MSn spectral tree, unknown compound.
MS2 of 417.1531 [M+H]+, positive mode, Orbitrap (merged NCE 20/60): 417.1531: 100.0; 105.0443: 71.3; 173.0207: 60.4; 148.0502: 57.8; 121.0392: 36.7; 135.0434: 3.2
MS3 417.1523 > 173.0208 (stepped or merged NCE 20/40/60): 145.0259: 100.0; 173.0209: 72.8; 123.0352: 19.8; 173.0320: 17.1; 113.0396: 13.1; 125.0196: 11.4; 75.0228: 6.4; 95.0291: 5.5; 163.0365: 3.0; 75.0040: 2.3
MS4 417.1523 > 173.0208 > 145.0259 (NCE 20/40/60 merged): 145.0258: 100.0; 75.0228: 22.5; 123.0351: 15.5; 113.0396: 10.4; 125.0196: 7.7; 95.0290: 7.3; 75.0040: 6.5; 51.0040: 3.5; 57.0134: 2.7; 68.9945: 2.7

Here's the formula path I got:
C21H20F3N4O2+ -(C13H16N4O)-> C8H4F3O+ -(CO)-> C7H4F3+
1. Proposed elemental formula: C21H19F3N4O2
2. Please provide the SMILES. c1cc(C(=O)NC2(c3nc(-c4ccncc4)no3)CCCCC2)ccc1C(F)(F)F
3. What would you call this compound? N-{1-[3-(pyridin-4-yl)-1,2,4-oxadiazol-5-yl]cyclohexyl}-4-(trifluoromethyl)benzamide
